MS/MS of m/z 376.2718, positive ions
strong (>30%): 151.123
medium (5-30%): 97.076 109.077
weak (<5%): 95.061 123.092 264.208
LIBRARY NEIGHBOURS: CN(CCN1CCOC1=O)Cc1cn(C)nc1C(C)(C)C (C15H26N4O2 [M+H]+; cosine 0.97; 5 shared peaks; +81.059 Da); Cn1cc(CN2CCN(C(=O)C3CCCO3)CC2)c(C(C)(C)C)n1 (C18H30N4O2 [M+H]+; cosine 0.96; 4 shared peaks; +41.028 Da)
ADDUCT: [M+H]+
NEUTRAL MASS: 375.2634
CANDIDATE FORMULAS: C20H33N5O2 (+2.9 ppm), C17H37N5O2S (-6.1 ppm), C12H32F3N9O (-9.8 ppm); 14 CHNOPSFCl formulas within 10 ppm
FORMULA: C20H33N5O2
RDBE: 7
GROUPS: secondary amine, pyrazole
SMILES: CC(C)c1noc(C(NCc2cn(C)nc2C(C)(C)C)C2CCOCC2)n1
INSTRUMENT: Bruker timsTOF Pro 2
COLLISION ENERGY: 40 eV
CCS: 195.0
